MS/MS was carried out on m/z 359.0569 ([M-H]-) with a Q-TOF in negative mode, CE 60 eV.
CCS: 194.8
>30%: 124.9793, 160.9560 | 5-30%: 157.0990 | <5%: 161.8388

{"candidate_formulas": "C15H18Cl2N2O4 (-0.5 ppm), C8H16F4N2O7S (+7.6 ppm), C11H13ClF4N4O3 (+8.2 ppm), C14H17O9P (+8.8 ppm); 142 CHNOPSFCl formulas within 10 ppm", "formula": "C15H18Cl2N2O4", "precursor_ion": "C15H17Cl2N2O4-", "fragments": "160.9560 C6H3Cl2O-, 157.0990 C7H13N2O2-, 124.9793 C6H2ClO-", "rdbe": "7", "groups": "carboxylic acid, amide, tertiary amine, benzene ring, piperazine, aryl chloride", "smiles": "C1CN(C(=O)COc2ccc(Cl)cc2Cl)CCN1C(C)C(=O)O", "name": "2-{4-[2-(2,4-dichlorophenoxy)acetyl]piperazin-1-yl}propanoic acid"}
